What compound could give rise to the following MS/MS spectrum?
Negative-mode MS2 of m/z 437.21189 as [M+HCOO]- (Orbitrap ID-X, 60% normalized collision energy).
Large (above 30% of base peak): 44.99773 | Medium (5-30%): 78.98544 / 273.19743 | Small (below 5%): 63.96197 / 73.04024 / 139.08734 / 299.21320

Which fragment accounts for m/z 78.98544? CH3O2S-. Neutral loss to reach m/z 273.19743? C5H8O4S. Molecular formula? C21H32N2O3S. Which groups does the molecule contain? amide, sulfone, tertiary amine, benzene ring. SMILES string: CC(C)(C)c1ccc(C2(NC(=O)CN3CCS(=O)(=O)CC3)CCCC2)cc1.
